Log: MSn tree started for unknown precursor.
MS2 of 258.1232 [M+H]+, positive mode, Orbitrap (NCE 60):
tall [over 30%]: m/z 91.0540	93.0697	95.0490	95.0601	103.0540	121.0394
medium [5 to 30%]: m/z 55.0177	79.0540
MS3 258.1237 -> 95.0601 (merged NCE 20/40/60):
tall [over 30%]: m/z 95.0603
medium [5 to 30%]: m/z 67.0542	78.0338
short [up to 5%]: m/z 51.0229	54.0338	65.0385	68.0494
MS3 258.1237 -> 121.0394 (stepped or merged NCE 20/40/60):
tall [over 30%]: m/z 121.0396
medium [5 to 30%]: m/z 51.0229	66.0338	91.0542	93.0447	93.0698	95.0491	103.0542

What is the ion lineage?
C14H16N3O2+ -(C9H9NO2)-> C5H7N2+
C14H16N3O2+ -(C8H11NO)-> C6H5N2O+
Formula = C14H15N3O2
Smiles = O=C(Nc1ccncc1)N1CCCC1c1ccco1
Name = 2-(furan-2-yl)-N-(pyridin-4-yl)pyrrolidine-1-carboxamide
